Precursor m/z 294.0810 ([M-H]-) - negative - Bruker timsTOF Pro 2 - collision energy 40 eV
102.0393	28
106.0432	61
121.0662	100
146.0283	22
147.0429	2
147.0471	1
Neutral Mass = 295.0878
Formula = C14H17NO4S
Fragments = 121.0662 C8H9O-, 106.0432 C7H6O-, 102.0393 C4H8NS-
Rdbe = 7
Smiles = COc1cccc(CC(=O)NC2(C(=O)O)CCSC2)c1
